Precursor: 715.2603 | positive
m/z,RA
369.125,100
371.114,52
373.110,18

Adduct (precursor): [2M+Na]+
Which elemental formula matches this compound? C18H22N2O3S
Annotated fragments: 369.125 C18H22N2NaO3S+
What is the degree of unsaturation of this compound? 9
Instrument: Bruker timsTOF Pro 2
Which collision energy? 20/40/60 eV combined
Collision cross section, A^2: 268.7
